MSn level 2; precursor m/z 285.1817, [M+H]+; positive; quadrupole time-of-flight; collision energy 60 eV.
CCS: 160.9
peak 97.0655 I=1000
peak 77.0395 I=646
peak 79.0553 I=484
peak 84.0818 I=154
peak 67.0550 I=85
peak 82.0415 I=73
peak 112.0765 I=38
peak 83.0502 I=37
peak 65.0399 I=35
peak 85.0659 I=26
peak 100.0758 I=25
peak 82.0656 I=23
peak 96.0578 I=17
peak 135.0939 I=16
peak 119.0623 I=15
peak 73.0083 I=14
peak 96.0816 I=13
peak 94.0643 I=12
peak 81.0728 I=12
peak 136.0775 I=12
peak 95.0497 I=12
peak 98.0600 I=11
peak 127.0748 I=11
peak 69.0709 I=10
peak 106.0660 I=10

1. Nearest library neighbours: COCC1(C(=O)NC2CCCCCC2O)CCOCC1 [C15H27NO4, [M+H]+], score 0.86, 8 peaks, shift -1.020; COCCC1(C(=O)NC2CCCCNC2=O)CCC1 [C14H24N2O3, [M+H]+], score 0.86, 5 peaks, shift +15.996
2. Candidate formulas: C15H20N6 (-1.8 ppm), C14H24N2O4 (+2.9 ppm), C8H25N6O3P (+6.5 ppm); 14 CHNOPSFCl formulas within 10 ppm
3. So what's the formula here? C14H24N2O4
4. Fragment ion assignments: 97.0655 C6H9O+; 84.0818 C5H10N+; 79.0553 C6H7+; 77.0395 C6H5+; 67.0550 C5H7+
5. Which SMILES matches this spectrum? C1CCC(C(N)=O)CN1C(=O)C1(COC)CCOCC1
6. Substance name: 1-[4-(methoxymethyl)oxane-4-carbonyl]piperidine-3-carboxamide
